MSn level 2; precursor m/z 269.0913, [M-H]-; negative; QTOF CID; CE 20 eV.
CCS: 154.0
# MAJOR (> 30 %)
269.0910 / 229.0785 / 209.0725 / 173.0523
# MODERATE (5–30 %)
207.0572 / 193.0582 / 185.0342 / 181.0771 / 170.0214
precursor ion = C13H12F3N2O-
formula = C13H13F3N2O
groups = alcohol, aniline nitrogen, nitrile, benzene ring, trifluoromethyl
smiles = N#Cc1cc(NC2CCCC2O)ccc1C(F)(F)F
